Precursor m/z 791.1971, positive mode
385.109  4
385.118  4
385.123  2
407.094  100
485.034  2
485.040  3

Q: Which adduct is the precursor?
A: [2M+Na]+
Q: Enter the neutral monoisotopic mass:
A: 384.1034
Q: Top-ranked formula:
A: C19H14F2N4O3
Q: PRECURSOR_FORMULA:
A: C38H28F4N8NaO6+
Q: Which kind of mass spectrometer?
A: Bruker timsTOF Pro 2
Q: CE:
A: 40 eV
Q: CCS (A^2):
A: 281.5
